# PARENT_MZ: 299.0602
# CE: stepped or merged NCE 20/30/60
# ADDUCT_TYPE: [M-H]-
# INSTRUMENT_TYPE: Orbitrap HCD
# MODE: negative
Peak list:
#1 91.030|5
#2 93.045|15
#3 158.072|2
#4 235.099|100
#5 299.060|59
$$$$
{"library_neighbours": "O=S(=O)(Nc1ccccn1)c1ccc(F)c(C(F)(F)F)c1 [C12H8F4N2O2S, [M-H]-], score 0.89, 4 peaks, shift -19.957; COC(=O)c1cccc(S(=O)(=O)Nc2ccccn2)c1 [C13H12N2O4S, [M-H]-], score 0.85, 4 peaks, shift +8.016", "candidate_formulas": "C13H14ClFN2O3 (-0.7 ppm), C14H12N4O2S (-2.1 ppm), C8H11F3N4O5 (-2.3 ppm), C22H8N2 (-4.2 ppm); 23 CHNOPSFCl formulas within 5 ppm", "formula": "C14H12N4O2S", "precursor_ion": "C14H11N4O2S-", "smiles": "N(c1ccccn1)S(=O)(=O)c1ccc(-n2cccn2)cc1", "name": "4-(1H-pyrazol-1-yl)-N-(pyridin-2-yl)benzene-1-sulfonamide"}
